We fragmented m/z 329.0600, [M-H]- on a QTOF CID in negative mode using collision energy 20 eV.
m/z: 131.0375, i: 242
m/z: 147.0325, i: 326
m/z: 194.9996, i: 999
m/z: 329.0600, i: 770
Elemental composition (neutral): C16H14N2O4S
Elemental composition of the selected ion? C16H13N2O4S-
Key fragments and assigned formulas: 194.9996 C8H5NO3S-, 131.0375 C8H5NO-
What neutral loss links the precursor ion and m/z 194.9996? C8H8NO
Compute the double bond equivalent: 11
Proper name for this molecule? 5-(3,4-dihydro-2H-1,4-benzoxazine-4-sulfonyl)-2,3-dihydro-1H-indol-2-one
Give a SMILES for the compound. O=C1Cc2cc(S(=O)(=O)N3CCOc4ccccc43)ccc2N1
